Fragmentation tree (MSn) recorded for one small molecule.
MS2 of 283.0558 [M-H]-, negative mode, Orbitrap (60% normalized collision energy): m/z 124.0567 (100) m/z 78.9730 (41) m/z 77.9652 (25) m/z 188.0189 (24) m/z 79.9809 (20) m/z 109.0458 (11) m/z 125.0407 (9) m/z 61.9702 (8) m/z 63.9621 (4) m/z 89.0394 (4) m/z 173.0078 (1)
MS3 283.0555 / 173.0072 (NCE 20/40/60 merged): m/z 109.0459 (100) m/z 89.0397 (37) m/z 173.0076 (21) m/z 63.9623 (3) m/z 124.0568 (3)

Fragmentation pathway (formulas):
C12H12FN2O3S-, minus C5H6N2O gives C7H6FO2S-
formula	C12H13FN2O3S
smiles	Cc1c(F)cccc1S(=O)(=O)NCCc1cnoc1
